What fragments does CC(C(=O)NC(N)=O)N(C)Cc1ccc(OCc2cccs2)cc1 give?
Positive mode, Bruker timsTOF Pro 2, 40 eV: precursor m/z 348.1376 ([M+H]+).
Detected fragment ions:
| m/z | rel. int. | ion |
|---|---|---|
| 97.0112 | 999 | C5H5S+ |
| 99.0070 | 53 |  |
| 133.0649 | 27 | C9H9O+ |
| 150.1037 | 27 |  |
| 193.1454 | 54 |  |
| 247.1558 | 25 |  |
CCS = 171.2
